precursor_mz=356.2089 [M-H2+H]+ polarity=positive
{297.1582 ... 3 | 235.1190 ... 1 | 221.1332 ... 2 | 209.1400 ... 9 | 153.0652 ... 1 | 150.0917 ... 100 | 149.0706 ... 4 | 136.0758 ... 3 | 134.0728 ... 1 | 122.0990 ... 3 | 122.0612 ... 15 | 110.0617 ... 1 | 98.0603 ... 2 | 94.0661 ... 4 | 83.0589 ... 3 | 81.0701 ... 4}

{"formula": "C19H27N5O2", "precursor_ion": "C19H26N5O2+", "fragments": "209.1400 C10H17N4O+, 150.0917 C9H12NO+, 149.0706 C8H9N2O+, 122.0612 C7H8NO+, 94.0661 C6H8N+", "smiles": "O=C(NCC1CC(=O)N(C)C1c1nccn1C)c1cc(C)n(CC)c1C", "instrument": "Bruker timsTOF Pro 2", "collision_energy": "stepped 20/40/60 eV", "ccs": "196.9"}
